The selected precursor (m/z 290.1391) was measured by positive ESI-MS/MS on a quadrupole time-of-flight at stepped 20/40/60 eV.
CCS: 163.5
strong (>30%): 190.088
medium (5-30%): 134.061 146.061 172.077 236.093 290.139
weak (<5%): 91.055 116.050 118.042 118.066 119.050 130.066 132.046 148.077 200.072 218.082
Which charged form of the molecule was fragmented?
[M+H]+
Monoisotopic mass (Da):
289.1314
Fragment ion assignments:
236.093 C12H14NO4+; 190.088 C11H12NO2+; 146.061 C9H8NO+
Name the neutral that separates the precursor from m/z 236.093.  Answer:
C4H6
List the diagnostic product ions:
91.055 = benzyl/tropylium
Formula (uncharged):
C16H19NO4
Number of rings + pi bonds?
8
What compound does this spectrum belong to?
cyclopropylmethyl 2-hydroxy-2-methyl-3-(1-oxo-2,3-dihydro-1H-isoindol-2-yl)propanoate
Suggested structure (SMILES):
CC(O)(CN1Cc2ccccc2C1=O)C(=O)OCC1CC1
